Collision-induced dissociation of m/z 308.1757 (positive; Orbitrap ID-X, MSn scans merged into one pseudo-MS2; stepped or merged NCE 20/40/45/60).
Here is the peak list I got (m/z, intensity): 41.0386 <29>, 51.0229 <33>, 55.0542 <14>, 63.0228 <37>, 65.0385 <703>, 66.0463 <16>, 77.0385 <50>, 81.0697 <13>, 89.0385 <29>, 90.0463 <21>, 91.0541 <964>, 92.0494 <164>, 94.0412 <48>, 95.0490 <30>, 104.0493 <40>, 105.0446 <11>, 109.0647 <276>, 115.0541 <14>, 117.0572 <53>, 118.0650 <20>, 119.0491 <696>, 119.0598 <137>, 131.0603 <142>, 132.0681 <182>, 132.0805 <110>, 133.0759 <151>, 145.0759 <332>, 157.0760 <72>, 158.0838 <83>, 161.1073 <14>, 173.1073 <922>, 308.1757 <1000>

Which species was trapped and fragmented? [M+H]+. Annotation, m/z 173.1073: C11H13N2+. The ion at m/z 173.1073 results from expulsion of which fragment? C8H9NO. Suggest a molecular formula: C19H21N3O. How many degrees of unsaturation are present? 11. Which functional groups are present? amide, benzene ring, imidazole. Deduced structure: CCCn1c(CNC(=O)c2cccc(C)c2)nc2ccccc21.
